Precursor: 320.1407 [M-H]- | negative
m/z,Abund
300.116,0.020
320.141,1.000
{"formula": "C19H19N3O2", "rdbe": "12", "smiles": "O=c1[nH]c2ccccc2c(=O)n1CCN1CCc2ccccc2C1", "instrument": "Orbitrap ID-X", "collision_energy": "20% (normalized)"}
